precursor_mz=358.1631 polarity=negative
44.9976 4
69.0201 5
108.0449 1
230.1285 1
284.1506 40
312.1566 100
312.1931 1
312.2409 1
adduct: [M+HCOO]-
neutral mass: 313.1651
formula: C15H19N7O
smiles: CC(C)c1nc2cc(NC(=O)CCn3cnnn3)ccc2n1C
instrument: Orbitrap ID-X
collision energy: NCE 15%
